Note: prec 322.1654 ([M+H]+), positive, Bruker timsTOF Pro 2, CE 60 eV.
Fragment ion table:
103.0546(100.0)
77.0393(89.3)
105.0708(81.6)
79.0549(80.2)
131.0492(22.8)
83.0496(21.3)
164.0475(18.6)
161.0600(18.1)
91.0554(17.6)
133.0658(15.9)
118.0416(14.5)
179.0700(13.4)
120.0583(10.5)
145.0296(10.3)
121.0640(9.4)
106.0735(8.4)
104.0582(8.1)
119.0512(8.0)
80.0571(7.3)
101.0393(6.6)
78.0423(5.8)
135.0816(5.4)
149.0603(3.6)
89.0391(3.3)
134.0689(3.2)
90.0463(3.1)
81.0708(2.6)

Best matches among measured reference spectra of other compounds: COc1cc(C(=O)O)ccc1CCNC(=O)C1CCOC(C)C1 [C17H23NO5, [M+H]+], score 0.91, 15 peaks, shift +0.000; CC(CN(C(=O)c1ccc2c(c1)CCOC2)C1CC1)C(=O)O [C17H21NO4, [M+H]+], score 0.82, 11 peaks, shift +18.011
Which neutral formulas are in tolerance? C17H23NO5 (+1.6 ppm), C12H24ClN5O3 (+4.2 ppm), C11H24N5O4P (+4.8 ppm); 28 CHNOPSFCl formulas within 10 ppm
Neutral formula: C17H23NO5
Looking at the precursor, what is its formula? C17H24NO5+
Interpreted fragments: 131.0492 C9H7O+; 105.0708 C8H9+; 103.0546 C8H7+; 79.0549 C6H7+; 77.0393 C6H5+
Which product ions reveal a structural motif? 91.0554 = benzyl/tropylium, 77.0393 = phenyl
2D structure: COc1cc(C(=O)O)ccc1CCNC(=O)C1CC(C)OC1C
Name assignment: 4-{2-[(2,5-dimethyloxolan-3-yl)formamido]ethyl}-3-methoxybenzoic acid
